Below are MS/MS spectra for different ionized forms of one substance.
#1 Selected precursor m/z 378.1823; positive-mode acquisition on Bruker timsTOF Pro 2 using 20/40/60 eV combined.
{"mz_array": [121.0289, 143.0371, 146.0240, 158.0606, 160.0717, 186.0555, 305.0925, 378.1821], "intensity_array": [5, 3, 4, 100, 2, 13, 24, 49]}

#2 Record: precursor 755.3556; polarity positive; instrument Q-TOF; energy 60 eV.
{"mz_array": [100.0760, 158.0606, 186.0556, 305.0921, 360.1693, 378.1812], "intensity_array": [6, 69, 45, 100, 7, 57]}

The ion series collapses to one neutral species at 377.1750 from 378.1823 as [M+H]+; 377.1742 from 755.3556 as [2M+H]+.
Give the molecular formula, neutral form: C22H23N3O3. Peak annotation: from the [2M+H]+ precursor, 378.1812 C22H24N3O3+; 360.1693 C22H22N3O2+; 305.0921 C18H13N2O3+; 186.0556 C11H8NO2+; 158.0606 C10H8NO+. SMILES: CCN(CC)C(=O)c1ccc(NC(=O)c2ccc3cc(OC)ccc3n2)cc1.
